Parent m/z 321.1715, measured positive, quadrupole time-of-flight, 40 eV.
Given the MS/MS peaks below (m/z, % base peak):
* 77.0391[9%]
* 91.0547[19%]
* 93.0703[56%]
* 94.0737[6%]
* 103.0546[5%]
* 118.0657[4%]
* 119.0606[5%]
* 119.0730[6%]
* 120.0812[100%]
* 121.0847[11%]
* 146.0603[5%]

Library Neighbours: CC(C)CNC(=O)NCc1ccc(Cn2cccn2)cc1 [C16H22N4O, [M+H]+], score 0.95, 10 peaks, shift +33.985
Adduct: [M+H]+
Candidate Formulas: C19H20N4O (+1.6 ppm), C15H25FO6 (+2.2 ppm), C11H24F4N4S (-4.9 ppm), C13H25ClN4O3 (+8.4 ppm); 31 CHNOPSFCl formulas within 10 ppm
Formula: C19H20N4O
Precursor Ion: C19H21N4O+
Fragments: 120.0812 C8H10N+, 119.0730 C8H9N+, 93.0703 C7H9+, 91.0547 C7H7+, 77.0391 C6H5+
Smiles: c1cc(CNC(=O)NCC=C)ccc1Cn1cnc2ccccc21
